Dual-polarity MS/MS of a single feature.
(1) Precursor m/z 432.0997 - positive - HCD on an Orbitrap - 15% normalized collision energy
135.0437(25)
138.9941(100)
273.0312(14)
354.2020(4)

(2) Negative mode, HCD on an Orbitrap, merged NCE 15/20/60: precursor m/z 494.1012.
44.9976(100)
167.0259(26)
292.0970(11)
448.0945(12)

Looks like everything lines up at 449.1030 from 432.0997 as [M+H-H2O]+, 449.1030 from 494.1012 as [M+HCOO]- neutral.
FORMULA: C25H20ClNO5
FRAGMENTS: from the [M+HCOO]- precursor, 448.0945 C25H19ClNO5-, 292.0970 C18H14NO3-, 44.9976 CHO2-
SMILES: CC(C(=O)c1ccc(Cl)cc1)C1(O)C(=O)N(Cc2ccc3c(c2)OCO3)c2ccccc21
